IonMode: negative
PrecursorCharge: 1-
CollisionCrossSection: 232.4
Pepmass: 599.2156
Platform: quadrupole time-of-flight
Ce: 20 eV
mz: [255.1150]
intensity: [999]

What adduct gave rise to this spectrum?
[2M-H]-
Assigned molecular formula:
C16H16N2O4
Deduced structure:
Cc1noc(C)c1C(=O)N1CCc2ccccc2C1C(=O)O
